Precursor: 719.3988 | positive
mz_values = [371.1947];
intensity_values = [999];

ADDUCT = [2M+Na]+
FORMULA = C19H28N2O4
RDBE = 7
INSTRUMENT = Bruker timsTOF Pro 2
COLLISION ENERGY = 40 eV
CCS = 265.1
